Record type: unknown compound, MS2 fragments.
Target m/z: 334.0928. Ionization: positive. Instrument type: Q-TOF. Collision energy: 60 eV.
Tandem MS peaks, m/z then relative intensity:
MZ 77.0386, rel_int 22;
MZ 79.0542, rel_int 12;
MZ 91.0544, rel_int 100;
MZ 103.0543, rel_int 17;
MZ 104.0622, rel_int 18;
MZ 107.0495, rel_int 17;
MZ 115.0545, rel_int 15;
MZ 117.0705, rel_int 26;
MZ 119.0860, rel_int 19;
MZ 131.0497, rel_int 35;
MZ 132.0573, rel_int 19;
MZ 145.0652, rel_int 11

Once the [M+H]+ adduct is accounted for, M = 334.0928 - 1.0073 = 333.0855 Da.
Of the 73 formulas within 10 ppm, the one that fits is C14H17F2NO4S (+2.7 ppm, RDBE 6).
The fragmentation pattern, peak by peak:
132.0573 C9H8O+, loss of C5H10F2NO3S
119.0860 C9H11+, loss of C5H7F2NO4S
115.0545 C9H7+, loss of C5H11F2NO4S
107.0495 C7H7O+, loss of C7H11F2NO3S
104.0622 C8H8+, loss of C6H10F2NO4S
103.0543 C8H7+, loss of C6H11F2NO4S
91.0544 C7H7+, loss of C7H11F2NO4S; benzyl/tropylium
79.0542 C6H7+, loss of C8H11F2NO4S
77.0386 C6H5+, loss of C8H13F2NO4S; phenyl
Compound: CC1(C)Cc2cccc(S(=O)(=O)N3CC(OC(F)F)C3)c2O1; Formula: C14H17F2NO4S
